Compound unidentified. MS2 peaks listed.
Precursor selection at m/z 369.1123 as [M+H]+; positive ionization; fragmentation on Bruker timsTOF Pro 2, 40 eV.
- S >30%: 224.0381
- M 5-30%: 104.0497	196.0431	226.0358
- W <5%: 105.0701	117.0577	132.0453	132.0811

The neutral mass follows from [M+H]+ as 369.1123 - 1.0073 = 368.1050 Da.
Mass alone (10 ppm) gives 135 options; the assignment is C16H20N2O6S, error +2.2 ppm, RDBE 8.
Subformula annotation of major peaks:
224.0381 C10H10NO3S+, loss of C6H11NO3
196.0431 C9H10NO2S+, loss of C7H11NO4
132.0811 C9H10N+, loss of C7H11NO6S
117.0577 C8H7N+, loss of C8H14NO6S
104.0497 C7H6N+, loss of C9H15NO6S
Observed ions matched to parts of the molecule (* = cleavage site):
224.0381 *C(=O)c1cccc(N2CCCS2(=O)=O)c1
196.0431 *c1cccc(N2CCCS2(=O)=O)c1
In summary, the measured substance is COC(=O)C1CC(O)CN1C(=O)c1cccc(N2CCCS2(=O)=O)c1, of composition C16H20N2O6S.
Spatial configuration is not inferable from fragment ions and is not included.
